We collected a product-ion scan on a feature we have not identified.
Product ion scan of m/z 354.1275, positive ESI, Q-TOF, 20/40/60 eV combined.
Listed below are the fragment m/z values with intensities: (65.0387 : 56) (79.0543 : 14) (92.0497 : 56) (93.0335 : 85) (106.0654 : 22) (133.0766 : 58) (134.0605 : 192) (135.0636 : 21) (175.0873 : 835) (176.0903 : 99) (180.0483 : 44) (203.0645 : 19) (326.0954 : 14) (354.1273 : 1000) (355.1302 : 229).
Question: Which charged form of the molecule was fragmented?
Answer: [M+H]+
Question: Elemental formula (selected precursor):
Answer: C19H20N3O2S+
Question: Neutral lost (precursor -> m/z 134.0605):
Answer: C11H12N2OS
Question: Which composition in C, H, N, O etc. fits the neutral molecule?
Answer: C19H19N3O2S
Question: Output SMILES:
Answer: CC(=O)Nc1ccc(Oc2nc(C)nc3sc4c(c23)CCCC4)cc1
